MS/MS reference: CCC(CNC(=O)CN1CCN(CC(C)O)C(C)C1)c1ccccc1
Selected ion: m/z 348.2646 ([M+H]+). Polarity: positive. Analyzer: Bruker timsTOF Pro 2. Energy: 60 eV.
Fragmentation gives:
#1 70.0651 : 0.180 "C4H8N+"
#2 82.0653 : 0.280 "C5H8N+"
#3 84.0806 : 0.180 "C5H10N+"
#4 91.0545 : 0.618 "C7H7+"
#5 111.0921 : 1.000 "C6H11N2+"
#6 114.0914 : 0.360 "C6H12NO+"
#7 126.0912 : 0.267 "C7H12NO+"
#8 156.1263 : 0.273 "C8H16N2O+"
Collision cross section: 185.7
